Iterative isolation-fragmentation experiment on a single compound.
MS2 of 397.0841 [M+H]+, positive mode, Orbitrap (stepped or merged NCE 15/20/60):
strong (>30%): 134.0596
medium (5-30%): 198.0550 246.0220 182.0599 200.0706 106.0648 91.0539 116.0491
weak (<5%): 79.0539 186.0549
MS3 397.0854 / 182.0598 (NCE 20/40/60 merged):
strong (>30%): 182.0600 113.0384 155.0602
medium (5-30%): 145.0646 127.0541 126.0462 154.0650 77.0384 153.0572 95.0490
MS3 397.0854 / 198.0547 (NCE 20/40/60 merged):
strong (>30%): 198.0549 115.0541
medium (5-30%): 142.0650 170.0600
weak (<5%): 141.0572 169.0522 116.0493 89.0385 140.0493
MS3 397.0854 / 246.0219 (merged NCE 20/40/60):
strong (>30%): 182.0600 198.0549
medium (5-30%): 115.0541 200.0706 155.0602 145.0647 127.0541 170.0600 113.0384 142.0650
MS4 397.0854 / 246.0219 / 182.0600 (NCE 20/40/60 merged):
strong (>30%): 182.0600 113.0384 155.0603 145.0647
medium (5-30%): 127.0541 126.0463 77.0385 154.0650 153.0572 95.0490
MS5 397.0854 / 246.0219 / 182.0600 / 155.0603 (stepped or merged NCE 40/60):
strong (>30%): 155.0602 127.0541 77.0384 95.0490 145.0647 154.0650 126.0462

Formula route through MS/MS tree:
C20H17N2O5S+, minus C8H9NO4S gives C12H8NO+
C20H17N2O5S+, minus C8H9NO2 gives C12H8NO3S+, minus O2S gives C12H8NO+
Formula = C20H16N2O5S
Smiles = CN1C(=O)c2cccc3c(S(=O)(=O)N(C)c4ccccc4C(=O)O)ccc1c23
